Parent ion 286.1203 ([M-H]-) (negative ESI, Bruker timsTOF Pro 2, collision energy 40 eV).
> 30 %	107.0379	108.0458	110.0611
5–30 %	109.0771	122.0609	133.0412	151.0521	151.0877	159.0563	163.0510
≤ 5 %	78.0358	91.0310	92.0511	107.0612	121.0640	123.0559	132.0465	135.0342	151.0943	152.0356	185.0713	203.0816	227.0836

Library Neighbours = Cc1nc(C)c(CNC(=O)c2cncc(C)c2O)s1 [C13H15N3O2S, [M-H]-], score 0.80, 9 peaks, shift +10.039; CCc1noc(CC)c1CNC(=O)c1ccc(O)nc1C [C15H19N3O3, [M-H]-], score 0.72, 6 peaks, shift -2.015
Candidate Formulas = C10H20F3N3OS (-1.2 ppm), C15H17N3O3 (+2.0 ppm), C9H18N7O2P (+5.6 ppm); 28 CHNOPSFCl formulas within 10 ppm
Formula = C15H17N3O3
Smiles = Cc1cc(C2CCCN2C(=O)c2cncc(C)c2O)on1
